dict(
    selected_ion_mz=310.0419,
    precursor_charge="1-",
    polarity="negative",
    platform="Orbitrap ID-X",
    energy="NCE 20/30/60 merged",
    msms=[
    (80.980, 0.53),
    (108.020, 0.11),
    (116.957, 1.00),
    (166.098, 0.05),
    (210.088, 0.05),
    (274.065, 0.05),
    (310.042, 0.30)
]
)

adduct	[M-H]-
neutral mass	311.0495
formula	C13H14ClN3O2S
rdbe	8
smiles	O=C(Nc1cnn(CC2CCCO2)c1)c1ccc(Cl)s1
